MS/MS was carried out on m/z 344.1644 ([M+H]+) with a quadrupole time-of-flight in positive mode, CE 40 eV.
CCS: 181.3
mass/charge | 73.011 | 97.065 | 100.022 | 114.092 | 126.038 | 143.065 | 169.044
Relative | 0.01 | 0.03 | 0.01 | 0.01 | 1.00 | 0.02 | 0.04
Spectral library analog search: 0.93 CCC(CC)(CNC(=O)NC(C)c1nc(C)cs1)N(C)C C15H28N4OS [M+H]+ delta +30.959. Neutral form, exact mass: 343.1566. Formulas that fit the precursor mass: C15H22F5NO2 (+0.2 ppm), C15H25N3O4S (+1.6 ppm), C12H24ClF2N5O2 (-4.5 ppm), C13H28ClFN3O2P (-6.0 ppm), C11H18F5N7 (+8.0 ppm); 49 CHNOPSFCl formulas within 10 ppm. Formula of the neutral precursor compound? C15H25N3O4S. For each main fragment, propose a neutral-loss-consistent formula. 169.044 C7H9N2OS+; 126.038 C6H8NS+. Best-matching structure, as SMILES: Cc1csc(C(C)NC(=O)NCC2(OCCO)CCOCC2)n1.
